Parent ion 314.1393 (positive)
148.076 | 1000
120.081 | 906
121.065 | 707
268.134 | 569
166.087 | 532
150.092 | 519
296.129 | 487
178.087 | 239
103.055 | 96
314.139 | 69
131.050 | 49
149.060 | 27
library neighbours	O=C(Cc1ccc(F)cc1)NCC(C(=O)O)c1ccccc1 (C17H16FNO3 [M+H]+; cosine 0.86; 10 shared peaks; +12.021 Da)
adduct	[M+H]+
candidate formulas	C11H19N7O2S (-0.2 ppm), C11H16F5N5 (-1.8 ppm), C18H19NO4 (+2.0 ppm), C19H15N5 (-2.3 ppm); 37 CHNOPSFCl formulas within 10 ppm
formula	C18H19NO4
precursor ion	C18H20NO4+
diagnostic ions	121.065 = methoxybenzyl
groups	carboxylic acid; amide; methoxy; benzene ring
smiles	COc1ccc(CC(=O)NCC(C(=O)O)c2ccccc2)cc1
name	3-[2-(4-methoxyphenyl)acetamido]-2-phenylpropanoic acid
instrument	Bruker timsTOF Pro 2
collision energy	20 eV
ccs	255.2
